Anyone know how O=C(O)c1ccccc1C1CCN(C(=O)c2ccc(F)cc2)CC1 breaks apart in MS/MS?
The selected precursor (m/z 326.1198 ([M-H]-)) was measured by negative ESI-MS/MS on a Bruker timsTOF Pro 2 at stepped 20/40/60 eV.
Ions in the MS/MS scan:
95.030 388
137.041 51
138.036 55
148.056 41
150.036 65
150.072 74
158.097 76
162.037 238
164.052 214
186.093 261
280.115 399
282.131 986
326.120 999
